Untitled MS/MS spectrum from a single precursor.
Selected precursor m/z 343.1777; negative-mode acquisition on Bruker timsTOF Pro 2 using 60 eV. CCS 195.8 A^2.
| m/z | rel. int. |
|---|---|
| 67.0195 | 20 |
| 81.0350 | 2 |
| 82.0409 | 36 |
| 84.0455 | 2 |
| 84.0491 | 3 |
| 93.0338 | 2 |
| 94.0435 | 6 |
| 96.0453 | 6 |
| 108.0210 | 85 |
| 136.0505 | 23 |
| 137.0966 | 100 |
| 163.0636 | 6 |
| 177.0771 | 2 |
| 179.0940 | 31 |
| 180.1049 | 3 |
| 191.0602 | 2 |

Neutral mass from [M-H]-: 343.1777 + 1.0073 = 344.1850 Da.
43 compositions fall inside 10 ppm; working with C18H24N4O3 (+0.4 ppm; RDBE 9).
Going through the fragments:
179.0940 C8H11N4O-, loss of C10H12O2
137.0966 C9H13O-, loss of C9H10N4O2
136.0505 C6H6N3O-, loss of C12H17NO2
108.0210 C4H2N3O-, loss of C14H21NO2
82.0409 C3H4N3-, loss of C15H19NO3
The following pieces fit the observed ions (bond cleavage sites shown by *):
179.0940 *N1CCC(C(=O)Nc2cn[nH]c2)C1
137.0966 *c1cc(C(C)(C)C)oc1C
108.0210 *C(=O)Nc1cn[nH]c1
82.0409 *Nc1cn[nH]c1
Our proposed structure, Cc1oc(C(C)(C)C)cc1C(=O)N1CCC(C(=O)Nc2cn[nH]c2)C1, matches the formula C18H24N4O3.
